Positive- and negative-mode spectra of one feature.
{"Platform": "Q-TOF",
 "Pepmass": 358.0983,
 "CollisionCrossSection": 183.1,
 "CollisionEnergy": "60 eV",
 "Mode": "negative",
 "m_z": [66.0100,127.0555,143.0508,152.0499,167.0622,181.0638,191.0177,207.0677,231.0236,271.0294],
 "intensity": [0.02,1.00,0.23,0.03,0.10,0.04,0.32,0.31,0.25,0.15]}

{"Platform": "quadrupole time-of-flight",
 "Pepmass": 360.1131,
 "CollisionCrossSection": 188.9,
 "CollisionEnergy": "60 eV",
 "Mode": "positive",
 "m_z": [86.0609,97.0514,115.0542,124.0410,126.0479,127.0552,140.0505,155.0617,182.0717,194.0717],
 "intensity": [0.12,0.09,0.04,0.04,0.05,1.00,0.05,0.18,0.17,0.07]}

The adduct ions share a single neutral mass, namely 359.1056 from 358.0983 as [M-H]-; 359.1058 from 360.1131 as [M+H]+.
- Write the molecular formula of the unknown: C16H17N5O3S
- What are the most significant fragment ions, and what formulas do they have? from the [M+H]+ precursor, 127.0552 C10H7+, 126.0479 C10H6+, 97.0514 C3H5N4+, 86.0609 C4H8NO+
- Structural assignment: CN(C)C(=O)Cn1cnc(NS(=O)(=O)c2ccc3ccccc3c2)n1
